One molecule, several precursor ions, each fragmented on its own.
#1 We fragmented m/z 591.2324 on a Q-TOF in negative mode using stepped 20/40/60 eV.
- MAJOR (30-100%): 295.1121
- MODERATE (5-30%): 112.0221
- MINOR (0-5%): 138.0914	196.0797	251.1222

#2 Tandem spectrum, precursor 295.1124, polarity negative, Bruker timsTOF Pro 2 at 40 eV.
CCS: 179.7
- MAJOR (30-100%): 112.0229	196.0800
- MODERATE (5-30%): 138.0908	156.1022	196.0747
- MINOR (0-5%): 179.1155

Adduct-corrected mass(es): 296.1198 from 591.2324 as [2M-H]-, 296.1197 from 295.1124 as [M-H]-.
Q: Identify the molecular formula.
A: C14H20N2O3S
Q: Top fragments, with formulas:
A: from the [M-H]- precursor, 196.0800 C10H14NOS-, 156.1022 C8H14NO2-, 138.0908 C8H12NO-, 112.0229 C5H6NS-
Q: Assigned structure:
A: CCc1ncc(C(=O)N2CCCC(CCC(=O)O)C2)s1
